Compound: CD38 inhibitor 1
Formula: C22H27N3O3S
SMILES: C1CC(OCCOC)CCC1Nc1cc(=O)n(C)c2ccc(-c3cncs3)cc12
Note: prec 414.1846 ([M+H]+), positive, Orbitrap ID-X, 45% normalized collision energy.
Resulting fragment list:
s (over 30%):
81.0695	258.0698
m (5 to 30%):
59.0489	79.0539	270.0701	338.1327
w (up to 5%):
77.0594	296.0859
